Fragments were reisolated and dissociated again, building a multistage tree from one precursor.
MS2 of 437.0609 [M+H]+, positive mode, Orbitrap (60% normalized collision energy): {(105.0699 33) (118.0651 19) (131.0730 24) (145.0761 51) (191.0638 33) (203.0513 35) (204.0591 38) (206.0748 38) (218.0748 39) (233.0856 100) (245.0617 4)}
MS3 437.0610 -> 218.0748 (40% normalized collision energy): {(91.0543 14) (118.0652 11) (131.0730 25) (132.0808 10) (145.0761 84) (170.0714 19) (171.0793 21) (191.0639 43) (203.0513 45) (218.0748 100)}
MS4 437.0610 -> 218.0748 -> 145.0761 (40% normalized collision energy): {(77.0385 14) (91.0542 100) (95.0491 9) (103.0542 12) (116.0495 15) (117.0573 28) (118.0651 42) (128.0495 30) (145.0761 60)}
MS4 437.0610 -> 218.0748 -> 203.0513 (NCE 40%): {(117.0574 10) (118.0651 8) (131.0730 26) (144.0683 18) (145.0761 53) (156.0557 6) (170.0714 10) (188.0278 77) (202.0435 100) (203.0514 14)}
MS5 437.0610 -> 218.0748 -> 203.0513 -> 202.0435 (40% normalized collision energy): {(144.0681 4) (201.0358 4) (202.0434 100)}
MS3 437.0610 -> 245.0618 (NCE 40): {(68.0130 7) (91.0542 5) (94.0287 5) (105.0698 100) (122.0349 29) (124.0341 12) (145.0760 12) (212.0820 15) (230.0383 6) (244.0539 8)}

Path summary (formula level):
C19H19Cl2N4O2S+ -(C8H7Cl2NO2)-> C11H12N3S+ -(CH3)-> C10H9N3S+ -(H)-> C10H8N3S+
1. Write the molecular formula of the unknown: C19H18Cl2N4O2S
2. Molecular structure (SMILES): CSc1nnc(CNC(=O)COc2ccc(Cl)cc2Cl)n1-c1cccc(C)c1
